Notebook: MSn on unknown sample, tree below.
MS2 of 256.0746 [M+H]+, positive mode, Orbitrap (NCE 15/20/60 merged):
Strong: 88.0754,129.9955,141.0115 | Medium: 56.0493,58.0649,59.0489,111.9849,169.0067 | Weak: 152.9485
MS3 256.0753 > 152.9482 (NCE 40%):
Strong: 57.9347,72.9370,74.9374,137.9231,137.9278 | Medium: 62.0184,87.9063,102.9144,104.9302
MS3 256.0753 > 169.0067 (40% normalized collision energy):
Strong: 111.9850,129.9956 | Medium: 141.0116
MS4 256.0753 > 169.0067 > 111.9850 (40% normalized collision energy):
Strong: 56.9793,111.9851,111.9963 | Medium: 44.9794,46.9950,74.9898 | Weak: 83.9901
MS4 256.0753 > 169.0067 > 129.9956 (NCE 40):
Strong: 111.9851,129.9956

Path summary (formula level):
C10H14N3O3S+ -(C4H9NO)-> C6H5N2O2S+ -(C2H3NO)-> C4H2NOS+
C10H14N3O3S+ -(C4H9NO)-> C6H5N2O2S+ -(C2HN)-> C4H4NO2S+
1. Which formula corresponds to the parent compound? C10H13N3O3S
2. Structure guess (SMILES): COCCN1CN(C(=O)c2cscn2)CC1=O
